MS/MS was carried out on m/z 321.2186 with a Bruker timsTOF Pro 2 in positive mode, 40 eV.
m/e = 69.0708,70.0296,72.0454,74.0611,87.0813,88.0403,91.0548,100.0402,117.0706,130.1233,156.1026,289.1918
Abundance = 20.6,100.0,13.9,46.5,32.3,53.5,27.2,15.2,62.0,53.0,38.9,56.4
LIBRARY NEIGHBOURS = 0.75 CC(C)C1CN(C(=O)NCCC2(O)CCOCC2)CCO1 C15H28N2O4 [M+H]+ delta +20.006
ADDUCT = [M+H]+
FORMULA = C18H28N2O3
NAME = N-(1-methoxy-3-phenylpropan-2-yl)-2-(propan-2-yl)morpholine-4-carboxamide
SMILES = COCC(Cc1ccccc1)NC(=O)N1CCOC(C(C)C)C1
